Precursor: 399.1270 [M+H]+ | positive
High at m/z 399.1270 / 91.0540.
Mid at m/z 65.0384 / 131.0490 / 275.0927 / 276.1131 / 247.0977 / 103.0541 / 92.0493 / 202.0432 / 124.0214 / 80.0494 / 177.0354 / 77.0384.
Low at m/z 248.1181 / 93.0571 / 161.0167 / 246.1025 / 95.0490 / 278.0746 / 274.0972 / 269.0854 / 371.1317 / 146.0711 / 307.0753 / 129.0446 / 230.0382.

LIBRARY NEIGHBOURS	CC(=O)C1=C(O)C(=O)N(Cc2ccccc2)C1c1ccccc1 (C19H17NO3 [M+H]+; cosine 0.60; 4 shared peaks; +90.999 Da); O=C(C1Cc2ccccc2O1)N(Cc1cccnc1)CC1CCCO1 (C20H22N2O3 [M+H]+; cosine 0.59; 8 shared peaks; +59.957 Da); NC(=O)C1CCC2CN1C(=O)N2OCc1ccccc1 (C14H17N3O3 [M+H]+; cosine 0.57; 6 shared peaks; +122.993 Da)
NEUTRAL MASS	398.1201
FORMULA	C23H18N4OS
FRAGMENTS	276.1131 C17H14N3O+; 202.0432 C10H8N3S+; 131.0490 C9H7O+; 124.0214 C6H6NS+; 103.0541 C8H7+; 92.0493 C6H6N+; 91.0540 C7H7+; 80.0494 C5H6N+
SMILES	O=C1C(Cc2ccccc2)N=C2c3ccccc3N=C(SCc3ccncc3)N12
INSTRUMENT	Orbitrap ID-X, MSn scans merged into one pseudo-MS2
COLLISION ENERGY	merged NCE 20/40/45/60
